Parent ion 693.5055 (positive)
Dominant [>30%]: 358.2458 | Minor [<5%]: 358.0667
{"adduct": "[2M+Na]+", "formula": "C19H33N3O2", "instrument": "Bruker timsTOF Pro 2", "collision_energy": "20/40/60 eV combined", "ccs": "266.0"}
